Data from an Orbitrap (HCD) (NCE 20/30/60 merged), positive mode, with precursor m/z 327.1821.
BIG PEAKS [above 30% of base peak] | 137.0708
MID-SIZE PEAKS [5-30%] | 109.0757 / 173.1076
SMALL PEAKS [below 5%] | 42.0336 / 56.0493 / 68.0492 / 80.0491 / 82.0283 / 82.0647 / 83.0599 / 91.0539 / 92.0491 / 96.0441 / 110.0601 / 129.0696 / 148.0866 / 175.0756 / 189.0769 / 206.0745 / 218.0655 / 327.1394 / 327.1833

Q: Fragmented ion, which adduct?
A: [M+H]+
Q: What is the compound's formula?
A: C18H22N4O2
Q: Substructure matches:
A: amide, lactam, benzene ring, pyrazole
Q: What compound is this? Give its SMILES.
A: CCc1nn(C)cc1C(=O)NC1CCC(=O)NC1c1ccccc1
